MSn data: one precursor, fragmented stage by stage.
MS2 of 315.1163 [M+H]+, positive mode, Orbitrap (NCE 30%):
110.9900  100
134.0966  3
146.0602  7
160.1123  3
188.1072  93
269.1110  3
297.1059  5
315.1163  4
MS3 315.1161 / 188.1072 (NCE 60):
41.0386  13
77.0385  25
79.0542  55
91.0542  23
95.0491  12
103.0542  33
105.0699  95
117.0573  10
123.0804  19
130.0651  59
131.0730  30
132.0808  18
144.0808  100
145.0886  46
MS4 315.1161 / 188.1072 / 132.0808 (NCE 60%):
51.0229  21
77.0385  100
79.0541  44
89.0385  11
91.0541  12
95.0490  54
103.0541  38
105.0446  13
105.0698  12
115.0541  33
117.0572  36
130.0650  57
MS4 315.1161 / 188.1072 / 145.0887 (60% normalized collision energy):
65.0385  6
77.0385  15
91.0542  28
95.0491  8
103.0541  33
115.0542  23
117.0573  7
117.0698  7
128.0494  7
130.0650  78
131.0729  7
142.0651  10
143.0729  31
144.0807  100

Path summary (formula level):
C17H19N2O2S+, minus C5H5NOS gives C12H14NO+, minus C3H4O gives C9H10N+
C17H19N2O2S+, minus C5H5NOS gives C12H14NO+, minus C2H3O gives C10H11N+
Based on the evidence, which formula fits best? C17H18N2O2S. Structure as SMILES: Cc1cc(C)cc(N2CCC(NC(=O)c3cccs3)C2=O)c1. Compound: N-[1-(3,5-dimethylphenyl)-2-oxopyrrolidin-3-yl]thiophene-2-carboxamide.
